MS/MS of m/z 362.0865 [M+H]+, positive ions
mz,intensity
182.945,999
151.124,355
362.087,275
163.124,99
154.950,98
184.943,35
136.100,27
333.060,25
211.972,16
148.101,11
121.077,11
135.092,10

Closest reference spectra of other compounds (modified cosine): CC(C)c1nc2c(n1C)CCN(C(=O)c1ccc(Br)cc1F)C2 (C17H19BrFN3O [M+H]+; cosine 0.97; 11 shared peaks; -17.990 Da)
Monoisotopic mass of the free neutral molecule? 361.0790
Molecular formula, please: C17H20BrN3O
Exam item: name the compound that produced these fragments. 5-(3-bromobenzoyl)-1-methyl-2-(propan-2-yl)-1H,4H,5H,6H,7H-imidazo[4,5-c]pyridine
Report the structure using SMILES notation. CC(C)c1nc2c(n1C)CCN(C(=O)c1cccc(Br)c1)C2
MS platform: Bruker timsTOF Pro 2
CE: 40 eV
CCS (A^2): 184.2
